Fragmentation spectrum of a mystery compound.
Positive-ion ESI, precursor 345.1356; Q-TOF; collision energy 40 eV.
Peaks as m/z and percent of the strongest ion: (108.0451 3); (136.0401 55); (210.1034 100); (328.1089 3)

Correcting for [M+H]+, the parent compound comes out at 345.1356 - 1.0073 = 344.1283 Da.
Accurate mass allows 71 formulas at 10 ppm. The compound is C20H16N4O2 (+2.9 ppm, 15 rings plus double bonds).
Sub-formulas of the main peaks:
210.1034 C13H12N3+, loss of C7H5NO2
136.0401 C7H6NO2+, loss of C13H11N3
The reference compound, Cc1cc(=O)[nH]cc1C(=O)Nc1nc2ccccc2n1-c1ccccc1, has the formula C20H16N4O2.
